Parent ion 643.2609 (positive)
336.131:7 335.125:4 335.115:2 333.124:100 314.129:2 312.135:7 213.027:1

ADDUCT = [2M+Na]+
FORMULA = C15H22N2O3S
FRAGMENTS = 333.124 C15H22N2NaO3S+
SMILES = CC(C)(C)C(=O)N1CSCC1C(=O)NCc1ccoc1C
INSTRUMENT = Bruker timsTOF Pro 2
COLLISION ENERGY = 20/40/60 eV combined
CCS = 248.6
